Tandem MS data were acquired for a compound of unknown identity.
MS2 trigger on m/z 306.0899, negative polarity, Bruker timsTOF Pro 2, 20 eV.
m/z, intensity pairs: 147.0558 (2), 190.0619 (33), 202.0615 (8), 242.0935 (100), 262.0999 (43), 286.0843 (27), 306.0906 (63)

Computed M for [M-H]-: 306.0899 + 1.0073 = 307.0972
Of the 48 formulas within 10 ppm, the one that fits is C14H14FN3O4 (+1.1 ppm, RDBE 9).
Product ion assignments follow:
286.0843 C14H12N3O4-, loss of hydrogen fluoride (FH)
262.0999 C13H13FN3O2-, loss of carbon dioxide (CO2)
242.0935 C13H12N3O2-, loss of CHFO2
202.0615 C10H8N3O2-, loss of C4H5FO2
190.0619 C9H8N3O2-, loss of C5H5FO2
Putative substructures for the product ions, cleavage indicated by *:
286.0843 *C1(C(=O)O)CCN(C(=O)c2ccc3[nH]c(=O)n(C)c3c2)C1
262.0999 *C1(F)CCN(C(=O)c2ccc3[nH]c(=O)n(C)c3c2)C1
242.0935 *C1(*)CCN(C(=O)c2ccc3[nH]c(=O)n(C)c3c2)C1
190.0619 *N(*)C(=O)c1ccc2[nH]c(=O)n(C)c2c1
Hit: 3-fluoro-1-(3-methyl-2-oxo-2,3-dihydro-1H-1,3-benzodiazole-5-carbonyl)pyrrolidine-3-carboxylic acid, C14H14FN3O4, Cn1c(=O)[nH]c2ccc(C(=O)N3CCC(F)(C(=O)O)C3)cc21
